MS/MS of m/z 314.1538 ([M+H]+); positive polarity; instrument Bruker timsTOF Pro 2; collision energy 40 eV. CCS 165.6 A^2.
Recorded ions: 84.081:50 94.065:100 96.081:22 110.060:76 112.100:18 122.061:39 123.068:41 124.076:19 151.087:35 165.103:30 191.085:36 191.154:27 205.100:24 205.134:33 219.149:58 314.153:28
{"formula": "C14H23N3O3S", "smiles": "Cn1ccc(CN2CCCCC2CNS(C)(=O)=O)cc1=O"}
